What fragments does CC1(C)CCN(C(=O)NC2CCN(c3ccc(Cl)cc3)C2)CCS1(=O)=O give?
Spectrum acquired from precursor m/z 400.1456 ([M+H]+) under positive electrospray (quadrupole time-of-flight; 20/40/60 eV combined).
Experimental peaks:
[m_z = 400.147; relInt = 100.0; label = C18H27ClN3O3S+ | m_z = 223.064; relInt = 74.1; label = C11H12ClN2O+ | m_z = 195.033; relInt = 8.9; label = C9H8ClN2O+ | m_z = 180.058; relInt = 39.9; label = C10H11ClN+ | m_z = 178.090; relInt = 16.0; label = C7H16NO2S+ | m_z = 178.042; relInt = 10.2; label = C10H9ClN+ | m_z = 138.011; relInt = 12.4; label = C7H5ClN+ | m_z = 122.028; relInt = 15.6; label = C3H8NO2S+ | m_z = 117.058; relInt = 3.2; label = C8H7N+ | m_z = 111.000; relInt = 3.6; label = C6H4Cl+ | m_z = 104.017; relInt = 6.4; label = C3H6NOS+]
Ion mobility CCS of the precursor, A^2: 191.7
